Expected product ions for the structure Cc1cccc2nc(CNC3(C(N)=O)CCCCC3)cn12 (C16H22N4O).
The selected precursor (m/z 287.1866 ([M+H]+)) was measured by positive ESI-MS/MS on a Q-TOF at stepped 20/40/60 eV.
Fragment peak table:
MAJOR:
145.0766 [C9H9N2+], 242.1656 [C15H20N3+]
MODERATE:
92.0499 [C6H6N+], 117.0450 [C7H5N2+], 119.0609 [C7H7N2+], 287.1871 [C16H23N4O+]
Collision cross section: 168.5
